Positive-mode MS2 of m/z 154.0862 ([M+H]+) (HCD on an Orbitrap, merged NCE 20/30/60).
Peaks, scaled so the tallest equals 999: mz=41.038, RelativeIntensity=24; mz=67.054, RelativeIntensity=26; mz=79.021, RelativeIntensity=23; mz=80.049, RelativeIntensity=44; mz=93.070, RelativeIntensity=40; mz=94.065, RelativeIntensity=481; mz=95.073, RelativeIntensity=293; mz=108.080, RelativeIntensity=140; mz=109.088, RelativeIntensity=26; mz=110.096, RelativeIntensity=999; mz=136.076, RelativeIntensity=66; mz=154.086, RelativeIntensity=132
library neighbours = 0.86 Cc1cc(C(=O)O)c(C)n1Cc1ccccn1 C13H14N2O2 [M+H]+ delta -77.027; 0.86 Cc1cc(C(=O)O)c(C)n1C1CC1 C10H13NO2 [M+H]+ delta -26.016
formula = C8H11NO2
smiles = Cc1cc(C(=O)O)c(C)n1C
